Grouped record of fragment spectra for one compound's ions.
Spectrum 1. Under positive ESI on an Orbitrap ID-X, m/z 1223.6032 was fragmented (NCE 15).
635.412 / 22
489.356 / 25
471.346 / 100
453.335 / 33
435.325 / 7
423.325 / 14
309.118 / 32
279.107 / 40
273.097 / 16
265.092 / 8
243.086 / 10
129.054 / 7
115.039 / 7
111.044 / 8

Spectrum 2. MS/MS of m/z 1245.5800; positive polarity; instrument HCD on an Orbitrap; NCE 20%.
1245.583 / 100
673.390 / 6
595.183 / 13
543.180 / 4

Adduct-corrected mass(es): 1222.5959 from 1223.6032 as [M+H]+, 1222.5908 from 1245.5800 as [M+Na]+.
- Which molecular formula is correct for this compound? C58H94O27
- MS2 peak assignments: from the [M+H]+ precursor, 635.412 C36H59O9+; 309.118 C12H21O9+; 279.107 C11H19O8+; 273.097 C12H17O7+; 243.086 C11H15O6+
- Class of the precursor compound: Prenol lipids
- Natural-product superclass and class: Terpenoids / Triterpenoids / Oleanane triterpenoids
- SMILES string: CC1OC(OC2C(OC(=O)C34CCC(C)(C)CC3C3=CCC5C6(C)CC(O)C(OC7OC(CO)C(O)C(O)C7O)C(C)(CO)C6CCC5(C)C3(C)CC4)OC(CO)C(O)C2O)C(O)C(OC2OCC(O)(CO)C2O)C1OC1OCC(O)C(O)C1O
- Common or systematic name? Polygalasaponin V
